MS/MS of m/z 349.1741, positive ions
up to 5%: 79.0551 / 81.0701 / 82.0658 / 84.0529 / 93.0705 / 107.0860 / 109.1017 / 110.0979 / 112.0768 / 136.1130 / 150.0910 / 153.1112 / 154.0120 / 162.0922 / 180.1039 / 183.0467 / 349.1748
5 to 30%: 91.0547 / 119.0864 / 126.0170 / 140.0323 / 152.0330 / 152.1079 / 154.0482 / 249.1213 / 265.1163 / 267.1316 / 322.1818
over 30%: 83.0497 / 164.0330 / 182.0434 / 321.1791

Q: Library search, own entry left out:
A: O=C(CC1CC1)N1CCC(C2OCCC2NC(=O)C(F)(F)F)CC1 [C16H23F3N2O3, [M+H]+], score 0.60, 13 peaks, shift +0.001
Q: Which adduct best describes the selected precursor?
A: [M+H]+
Q: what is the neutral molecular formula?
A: C16H23F3N2O3
Q: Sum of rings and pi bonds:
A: 5
Q: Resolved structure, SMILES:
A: CC1(C(=O)N2CCC(C3OCCC3NC(=O)C(F)(F)F)CC2)CC1
Q: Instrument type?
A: Bruker timsTOF Pro 2
Q: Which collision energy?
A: 40 eV
Q: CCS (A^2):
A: 178.0
